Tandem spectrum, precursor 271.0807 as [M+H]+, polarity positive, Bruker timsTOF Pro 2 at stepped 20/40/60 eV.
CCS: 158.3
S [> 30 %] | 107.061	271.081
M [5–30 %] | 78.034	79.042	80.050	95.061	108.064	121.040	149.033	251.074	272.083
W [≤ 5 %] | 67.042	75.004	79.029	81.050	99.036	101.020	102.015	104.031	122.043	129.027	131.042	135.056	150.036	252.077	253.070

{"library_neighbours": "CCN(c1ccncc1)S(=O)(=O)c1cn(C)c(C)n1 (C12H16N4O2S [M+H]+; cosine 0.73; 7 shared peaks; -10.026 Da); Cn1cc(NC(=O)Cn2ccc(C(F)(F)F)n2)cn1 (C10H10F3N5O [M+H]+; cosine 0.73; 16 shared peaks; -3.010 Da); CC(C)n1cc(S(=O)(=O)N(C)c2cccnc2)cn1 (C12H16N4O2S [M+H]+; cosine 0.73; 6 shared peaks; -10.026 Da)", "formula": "C11H9F3N4O", "fragments": "251.074 C11H9F2N4O+, 149.033 C5H4F3N2+, 131.042 C5H5F2N2+, 121.040 C6H5N2O+, 107.061 C6H7N2+, 95.061 C5H7N2+, 80.050 C5H6N+, 78.034 C5H4N+", "smiles": "O=C(Cn1ccc(C(F)(F)F)n1)Nc1cccnc1"}
